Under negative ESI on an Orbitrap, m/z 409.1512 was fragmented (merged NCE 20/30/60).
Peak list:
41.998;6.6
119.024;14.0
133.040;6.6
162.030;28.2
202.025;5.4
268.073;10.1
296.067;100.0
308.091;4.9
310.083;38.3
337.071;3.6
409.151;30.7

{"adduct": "[M-H]-", "formula": "C21H22N4O5", "fragments": "310.083 C16H12N3O4-, 296.067 C15H10N3O4-, 268.073 C14H10N3O3-, 162.030 C7H4N3O2-, 41.998 CNO-", "rdbe": "13", "smiles": "O=C(Cn1c(=O)n(Cc2ccc3c(c2)OCO3)c(=O)c2ncccc21)NC(C)(C)C"}
